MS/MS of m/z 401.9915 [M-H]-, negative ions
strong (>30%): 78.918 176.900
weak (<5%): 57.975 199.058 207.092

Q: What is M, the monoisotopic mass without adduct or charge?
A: 402.9990
Q: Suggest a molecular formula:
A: C17H14BrN3O2S
Q: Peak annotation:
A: 176.900 C2BrN3S-, 78.918 Br-
Q: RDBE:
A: 12
Q: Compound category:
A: Organoheterocyclic compounds > Azoles > Triazoles
Q: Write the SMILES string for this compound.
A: O=C(O)CSc1nnc(Br)n1-c1ccc(C2CC2)c2ccccc12
Q: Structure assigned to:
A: Lesinurad
Q: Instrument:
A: Orbitrap ID-X
Q: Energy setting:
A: 60% (normalized)
